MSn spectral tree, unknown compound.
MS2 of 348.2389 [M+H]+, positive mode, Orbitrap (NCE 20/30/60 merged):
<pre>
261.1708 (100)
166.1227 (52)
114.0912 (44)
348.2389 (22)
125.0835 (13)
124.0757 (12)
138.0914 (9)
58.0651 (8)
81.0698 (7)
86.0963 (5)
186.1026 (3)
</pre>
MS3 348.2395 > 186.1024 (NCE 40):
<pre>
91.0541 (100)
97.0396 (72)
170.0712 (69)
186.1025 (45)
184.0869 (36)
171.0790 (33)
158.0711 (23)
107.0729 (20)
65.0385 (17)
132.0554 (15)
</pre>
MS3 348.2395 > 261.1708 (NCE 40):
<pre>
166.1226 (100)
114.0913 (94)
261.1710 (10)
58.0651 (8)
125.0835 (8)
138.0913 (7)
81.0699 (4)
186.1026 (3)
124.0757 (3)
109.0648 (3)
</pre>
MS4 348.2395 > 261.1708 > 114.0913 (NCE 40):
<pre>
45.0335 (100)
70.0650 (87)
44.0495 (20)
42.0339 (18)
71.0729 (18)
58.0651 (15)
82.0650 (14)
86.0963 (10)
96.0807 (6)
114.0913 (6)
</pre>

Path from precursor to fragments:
C18H30N5O2+ -(C7H18N2O2)-> C11H12N3+
C18H30N5O2+ -(C4H9NO)-> C14H21N4O+ -(C8H9N3)-> C6H12NO+
{"formula": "C18H29N5O2", "smiles": "CN(CCN1CCOCC1)C(=O)C1CCC(Nc2cnccn2)CC1"}
